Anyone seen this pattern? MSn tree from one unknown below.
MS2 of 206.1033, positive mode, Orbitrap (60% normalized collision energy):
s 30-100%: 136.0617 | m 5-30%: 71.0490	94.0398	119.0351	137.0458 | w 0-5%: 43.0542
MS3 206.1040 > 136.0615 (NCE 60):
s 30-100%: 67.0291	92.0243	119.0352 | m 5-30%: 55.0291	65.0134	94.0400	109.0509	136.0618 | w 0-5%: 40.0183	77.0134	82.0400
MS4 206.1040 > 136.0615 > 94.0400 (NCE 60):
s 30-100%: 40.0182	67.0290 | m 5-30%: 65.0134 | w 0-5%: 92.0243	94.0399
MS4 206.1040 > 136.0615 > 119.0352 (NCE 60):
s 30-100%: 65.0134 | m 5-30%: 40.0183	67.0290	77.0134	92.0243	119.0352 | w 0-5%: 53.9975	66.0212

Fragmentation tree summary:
C9H12N5O+ -(C4H6O)-> C5H6N5+ -(CH2N2)-> C4H4N3+
C9H12N5O+ -(C4H6O)-> C5H6N5+ -(H3N)-> C5H3N4+
1. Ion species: [M+H]+
2. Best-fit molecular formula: C9H11N5O
3. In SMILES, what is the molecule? c12ncnc(N)c1ncn2C1CCCO1
